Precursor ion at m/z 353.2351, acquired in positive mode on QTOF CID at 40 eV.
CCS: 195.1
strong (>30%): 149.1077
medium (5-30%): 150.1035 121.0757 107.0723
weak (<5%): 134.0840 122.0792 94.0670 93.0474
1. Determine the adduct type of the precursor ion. [M+H]+
2. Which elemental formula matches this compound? C21H28N4O
3. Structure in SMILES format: CCN(C)c1ccc(CN2CCC(C(=O)Nc3ccccc3)CC2)cn1
